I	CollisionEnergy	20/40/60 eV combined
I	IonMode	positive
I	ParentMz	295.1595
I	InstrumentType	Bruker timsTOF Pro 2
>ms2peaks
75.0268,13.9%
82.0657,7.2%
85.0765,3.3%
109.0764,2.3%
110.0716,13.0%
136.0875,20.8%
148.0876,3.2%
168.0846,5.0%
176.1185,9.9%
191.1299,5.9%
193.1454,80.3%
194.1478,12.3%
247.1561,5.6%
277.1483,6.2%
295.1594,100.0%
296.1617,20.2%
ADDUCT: [M+H]+
FRAGMENTS: 277.1483 C14H21N4S+, 193.1454 C10H17N4+, 191.1299 C10H15N4+, 176.1185 C10H14N3+, 136.0875 C7H10N3+, 110.0716 C5H8N3+, 82.0657 C5H8N+, 75.0268 C3H7S+
NEUTRAL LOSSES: H2O (water) to 277.1483
FORMULA: C14H22N4OS
SMILES: CSC(C)C(=O)N1CCC(c2nnc3n2CCC3)CC1
NAME: 2-(methylsulfanyl)-1-(4-{5H,6H,7H-pyrrolo[2,1-c][1,2,4]triazol-3-yl}piperidin-1-yl)propan-1-one
